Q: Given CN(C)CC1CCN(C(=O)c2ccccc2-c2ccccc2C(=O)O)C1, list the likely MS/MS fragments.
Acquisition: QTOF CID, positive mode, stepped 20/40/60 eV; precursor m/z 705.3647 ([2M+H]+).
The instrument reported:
m/z,height,annotation
155.1194,7,C8H15N2O+
181.0656,10,C13H9O+
335.1759,54,C21H23N2O2+
353.1878,100,C21H25N2O3+
Collision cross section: 245.3
